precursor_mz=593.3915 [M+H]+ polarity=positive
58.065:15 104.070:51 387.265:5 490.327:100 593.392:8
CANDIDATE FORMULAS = C27H48F4N8O2 (+1.0 ppm), C31H52N4O7 (+1.1 ppm), C28H57Cl2F3N4O (-3.3 ppm), C29H58Cl2N6S (+3.6 ppm), C31H58ClF5S (-4.3 ppm); 98 CHNOPSFCl formulas within 5 ppm
FORMULA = C31H52N4O7
DIAGNOSTIC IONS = 58.065 = dimethyliminium
SMILES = CCCCCCCCCCCCCC(=O)NC(COC(=O)CN(C)C)C(OC(=O)CN(C)C)c1ccc([N+](=O)[O-])cc1
INSTRUMENT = Orbitrap ID-X
COLLISION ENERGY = 15% (normalized)
